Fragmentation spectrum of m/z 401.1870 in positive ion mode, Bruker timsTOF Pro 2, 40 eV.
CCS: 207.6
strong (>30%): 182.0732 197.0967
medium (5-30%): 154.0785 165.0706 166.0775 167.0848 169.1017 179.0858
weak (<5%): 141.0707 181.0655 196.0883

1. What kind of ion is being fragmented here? [M+H]+
2. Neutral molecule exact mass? 400.1787
3. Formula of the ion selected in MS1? C25H25N2O3+
4. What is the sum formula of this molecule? C25H24N2O3
5. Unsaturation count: 15
6. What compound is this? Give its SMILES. COc1cccc(C(NC(=O)c2ccc3c(c2)CCC(=O)N3C)c2ccccc2)c1
